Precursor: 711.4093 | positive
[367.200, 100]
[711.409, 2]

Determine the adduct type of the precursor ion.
[2M+Na]+
State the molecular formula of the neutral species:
C20H28N2O3
Instrument:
Bruker timsTOF Pro 2
CE:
20 eV
CCS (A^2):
270.2
